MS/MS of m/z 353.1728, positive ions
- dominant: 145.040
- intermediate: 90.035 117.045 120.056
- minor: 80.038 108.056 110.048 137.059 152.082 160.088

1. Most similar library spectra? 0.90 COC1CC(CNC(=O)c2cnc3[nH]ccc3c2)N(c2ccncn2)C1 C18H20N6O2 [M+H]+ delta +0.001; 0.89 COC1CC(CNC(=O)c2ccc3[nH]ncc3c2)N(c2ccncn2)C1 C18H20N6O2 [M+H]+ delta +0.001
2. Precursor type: [M+H]+
3. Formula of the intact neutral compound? C18H20N6O2
4. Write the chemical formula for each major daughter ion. 145.040 C8H5N2O+, 120.056 C6H6N3+, 117.045 C7H5N2+
5. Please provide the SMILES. COC1CC(CNC(=O)c2cnn3ccccc23)N(c2ccncn2)C1
6. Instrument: Bruker timsTOF Pro 2
7. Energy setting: 60 eV
8. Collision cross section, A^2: 187.0
